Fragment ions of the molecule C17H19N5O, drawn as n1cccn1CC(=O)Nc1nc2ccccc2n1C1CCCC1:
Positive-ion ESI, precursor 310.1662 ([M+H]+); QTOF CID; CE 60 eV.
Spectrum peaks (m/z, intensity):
81.0449 38 "C4H5N2+"; 92.0498 15; 118.0530 18 "C7H6N2+"; 119.0607 24 "C7H7N2+"; 129.0451 8 "C8H5N2+"; 134.0717 100 "C7H8N3+"; 146.0721 60 "C8H8N3+"; 160.0512 12 "C8H6N3O+"
Collision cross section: 170.7
